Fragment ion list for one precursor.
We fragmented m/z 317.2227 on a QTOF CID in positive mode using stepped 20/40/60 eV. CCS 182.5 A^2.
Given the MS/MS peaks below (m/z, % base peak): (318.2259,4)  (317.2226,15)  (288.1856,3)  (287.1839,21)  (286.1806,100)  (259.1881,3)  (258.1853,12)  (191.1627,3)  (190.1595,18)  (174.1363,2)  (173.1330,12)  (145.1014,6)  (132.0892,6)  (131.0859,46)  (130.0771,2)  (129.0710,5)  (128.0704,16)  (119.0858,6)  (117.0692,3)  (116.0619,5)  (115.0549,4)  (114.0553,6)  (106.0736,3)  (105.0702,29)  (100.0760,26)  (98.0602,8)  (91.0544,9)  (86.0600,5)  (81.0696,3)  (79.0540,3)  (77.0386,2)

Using [M+H]+, the arithmetic 317.2227 - 1.0073 gives 316.2154 Da for M.
10 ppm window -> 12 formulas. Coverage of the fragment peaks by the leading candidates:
C12H28N8S -1.1 ppm, 42%
C19H28N2O2 +1.1 ppm, 87%
C9H26F2N8O2 +2.4 ppm, 39%
C15H24N8 +9.6 ppm, 40%
Since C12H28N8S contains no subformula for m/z 190.1595, and C19H28N2O2 yields C13H20N+, the latter is preferred.
Given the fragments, C19H28N2O2 is the most plausible formula (+1.1 ppm; RDBE 7).
Fragment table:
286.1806 C18H24NO2+, loss of methylamine (CH5N)
190.1595 C13H20N+, loss of C6H9NO2
131.0859 C10H11+, loss of C9H18N2O2
105.0702 C8H9+, loss of C11H20N2O2
100.0760 C5H10NO+, loss of C14H19NO
Substructure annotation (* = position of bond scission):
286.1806 *C(=O)CCCC(=O)N1CCC(c2ccc(C)cc2)C1CC
190.1595 *N1CCC(c2ccc(C)cc2)C1CC
131.0859 *CCC(*)c1ccc(C)cc1
105.0702 *C(*)c1ccc(C)cc1
Structure: CCC1C(c2ccc(C)cc2)CCN1C(=O)CCCC(=O)NC (C19H28N2O2).
